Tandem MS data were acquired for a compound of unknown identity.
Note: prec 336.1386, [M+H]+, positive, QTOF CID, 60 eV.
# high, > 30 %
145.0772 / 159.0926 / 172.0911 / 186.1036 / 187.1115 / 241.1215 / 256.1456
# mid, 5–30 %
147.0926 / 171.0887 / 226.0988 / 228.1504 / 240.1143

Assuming [M+H]+, what neutral mass results? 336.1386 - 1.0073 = 335.1313 Da.
Mass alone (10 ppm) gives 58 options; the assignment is C16H21N3O3S, error +2.9 ppm, RDBE 8.
Breaking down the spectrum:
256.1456 C15H18N3O+, loss of CH4O2S
240.1143 C14H14N3O+, loss of C2H8O2S
228.1504 C14H18N3+, loss of C2H4O3S
186.1036 C11H12N3+, loss of C5H10O3S
159.0926 C10H11N2+, loss of C6H11NO3S
Pretty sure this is Cc1cc(C)n(-c2cccc(NC(=O)C(C)(C)S(C)(=O)=O)c2)n1 - formula checks out as C16H21N3O3S.
